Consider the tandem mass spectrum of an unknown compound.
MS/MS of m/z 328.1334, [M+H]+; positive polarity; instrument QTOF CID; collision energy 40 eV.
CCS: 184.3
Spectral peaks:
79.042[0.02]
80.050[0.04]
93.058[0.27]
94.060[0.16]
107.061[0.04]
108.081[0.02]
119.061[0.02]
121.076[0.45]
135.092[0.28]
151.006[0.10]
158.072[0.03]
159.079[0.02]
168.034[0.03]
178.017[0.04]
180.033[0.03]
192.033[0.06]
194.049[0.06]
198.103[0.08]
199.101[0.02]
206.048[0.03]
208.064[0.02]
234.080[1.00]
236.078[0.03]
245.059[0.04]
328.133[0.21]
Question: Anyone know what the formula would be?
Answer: C17H18ClN5
Question: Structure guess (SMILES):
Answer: c1(Cl)cc(C#N)c(C)nc1N1CCN(c2ccncc2)C(C)C1
Question: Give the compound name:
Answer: 5-chloro-2-methyl-6-[3-methyl-4-(pyridin-4-yl)piperazin-1-yl]pyridine-3-carbonitrile
